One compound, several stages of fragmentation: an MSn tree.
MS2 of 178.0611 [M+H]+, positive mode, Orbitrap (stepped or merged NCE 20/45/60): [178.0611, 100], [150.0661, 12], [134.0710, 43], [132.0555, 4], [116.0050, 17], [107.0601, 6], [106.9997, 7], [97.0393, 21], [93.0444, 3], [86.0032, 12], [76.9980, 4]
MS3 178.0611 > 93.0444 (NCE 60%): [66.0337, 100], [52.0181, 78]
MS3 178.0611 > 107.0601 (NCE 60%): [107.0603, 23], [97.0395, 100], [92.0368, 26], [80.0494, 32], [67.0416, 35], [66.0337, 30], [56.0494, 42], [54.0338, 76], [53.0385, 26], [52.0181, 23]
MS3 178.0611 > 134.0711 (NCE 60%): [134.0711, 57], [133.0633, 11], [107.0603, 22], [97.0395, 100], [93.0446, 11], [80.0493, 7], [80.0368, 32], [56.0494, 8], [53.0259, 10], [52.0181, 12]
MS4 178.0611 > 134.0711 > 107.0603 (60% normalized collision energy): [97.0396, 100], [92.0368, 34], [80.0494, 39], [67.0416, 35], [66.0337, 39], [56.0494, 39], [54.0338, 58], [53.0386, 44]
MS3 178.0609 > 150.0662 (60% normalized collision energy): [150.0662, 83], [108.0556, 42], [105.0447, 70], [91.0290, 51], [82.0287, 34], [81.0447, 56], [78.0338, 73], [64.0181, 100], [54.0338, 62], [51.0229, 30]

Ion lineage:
C8H8N3O2+ -(CO2)-> C7H8N3+ -(CHN)-> C6H7N2+
C8H8N3O2+ -(CO)-> C7H8N3O+
Q: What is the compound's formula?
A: C8H7N3O2
Q: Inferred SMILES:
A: O=C(O)c1c(C)nc2ncccn12
Q: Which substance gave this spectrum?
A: 2-methylimidazo[1,2-a]pyrimidine-3-carboxylic acid
